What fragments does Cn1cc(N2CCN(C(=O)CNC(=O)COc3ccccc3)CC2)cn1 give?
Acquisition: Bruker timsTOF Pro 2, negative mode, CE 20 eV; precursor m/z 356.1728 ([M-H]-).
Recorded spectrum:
93.035 : 37 "C6H5O-" / 132.044 : 3 "C8H6NO-" / 146.061 : 2 "C9H8NO-" / 165.115 : 10 "C8H13N4-" / 183.091 : 3 / 190.051 : 3 "C10H8NO3-" / 209.105 : 30 / 211.088 : 23 / 215.131 : 7 / 229.109 : 77 /
272.150 : 7 "C14H18N5O-" / 272.160 : 3 / 298.168 : 100 "C16H20N5O-" / 308.152 : 6 / 320.149 : 8 / 326.163 : 18 "C17H20N5O2-" / 338.164 : 7 "C18H20N5O2-" / 356.173 : 65 "C18H22N5O3-"
Collision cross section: 186.5
